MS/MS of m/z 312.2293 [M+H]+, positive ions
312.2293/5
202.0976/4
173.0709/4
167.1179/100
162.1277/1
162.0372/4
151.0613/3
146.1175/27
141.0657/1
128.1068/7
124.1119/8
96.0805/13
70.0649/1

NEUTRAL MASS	311.2209
FORMULA	C16H29N3O3
FRAGMENTS	167.1179 C9H15N2O+; 146.1175 C7H16NO2+; 96.0805 C6H10N+
GROUPS	alcohol, methoxy, tertiary amine, urea, piperidine
SMILES	COCC1(O)CCN(C(=O)NC2CCN(C3CC3)CC2)CC1
INSTRUMENT	Orbitrap ID-X
COLLISION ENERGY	30% (normalized)
